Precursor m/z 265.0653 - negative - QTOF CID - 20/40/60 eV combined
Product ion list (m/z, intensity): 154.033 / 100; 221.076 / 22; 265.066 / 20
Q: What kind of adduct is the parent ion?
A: [M-H]-
Q: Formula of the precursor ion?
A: C12H13N2O3S-
Q: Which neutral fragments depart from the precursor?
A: CO2 (carbon dioxide) to 221.076
Q: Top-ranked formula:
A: C12H14N2O3S
Q: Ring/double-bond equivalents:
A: 7
Q: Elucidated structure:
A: O=C(O)C1CCCN1C(=O)c1csc(C2CC2)n1
Q: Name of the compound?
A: (2R)-1-(2-cyclopropyl-1,3-thiazole-4-carbonyl)pyrrolidine-2-carboxylic acid
